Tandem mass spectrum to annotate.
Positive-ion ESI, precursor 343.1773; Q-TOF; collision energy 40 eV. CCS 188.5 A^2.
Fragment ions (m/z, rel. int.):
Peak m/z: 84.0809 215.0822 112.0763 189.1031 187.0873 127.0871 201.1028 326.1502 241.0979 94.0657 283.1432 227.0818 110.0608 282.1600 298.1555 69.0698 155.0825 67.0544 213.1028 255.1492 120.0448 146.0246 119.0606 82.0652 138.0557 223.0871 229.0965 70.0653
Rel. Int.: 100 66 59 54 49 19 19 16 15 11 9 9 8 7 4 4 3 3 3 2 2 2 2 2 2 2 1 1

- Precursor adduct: [M+H]+
- What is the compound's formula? C18H22N4O3
- Structure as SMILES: c1(-c2nc(C)c(C)o2)ccc(NC(=O)C2CCCN(C(N)=O)C2)cc1
